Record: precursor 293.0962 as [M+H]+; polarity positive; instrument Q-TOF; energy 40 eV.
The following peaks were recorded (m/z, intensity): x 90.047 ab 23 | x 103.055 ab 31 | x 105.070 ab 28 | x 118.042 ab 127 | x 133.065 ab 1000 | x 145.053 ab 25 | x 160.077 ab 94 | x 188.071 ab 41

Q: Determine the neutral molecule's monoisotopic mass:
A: 292.0882
Q: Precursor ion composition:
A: C14H17N2O3S+
Q: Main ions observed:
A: 188.071 C11H10NO2+, 160.077 C10H10NO+
Q: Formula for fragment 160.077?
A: C10H10NO+
Q: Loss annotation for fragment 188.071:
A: C3H7NOS
Q: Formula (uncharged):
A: C14H16N2O3S
Q: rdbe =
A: 8
Q: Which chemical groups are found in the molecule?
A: amide; methoxy; thioether; benzene ring
Q: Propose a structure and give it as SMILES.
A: COc1ccc(-c2nc(CSC(C)C(N)=O)co2)cc1
Q: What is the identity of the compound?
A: 2-({[2-(4-methoxyphenyl)-1,3-oxazol-4-yl]methyl}sulfanyl)propanamide
